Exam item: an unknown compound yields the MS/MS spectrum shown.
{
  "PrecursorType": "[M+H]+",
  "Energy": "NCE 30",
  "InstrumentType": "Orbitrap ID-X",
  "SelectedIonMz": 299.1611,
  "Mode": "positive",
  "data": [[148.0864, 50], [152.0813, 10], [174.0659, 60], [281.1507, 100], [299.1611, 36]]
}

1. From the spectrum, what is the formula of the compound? C15H18N6O
2. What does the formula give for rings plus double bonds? 10
3. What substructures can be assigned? amide, pyridine, pyrazole
4. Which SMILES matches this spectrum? Cc1nn(C)c2ncc(C(=O)Nc3cc(C(C)C)[nH]n3)cc12
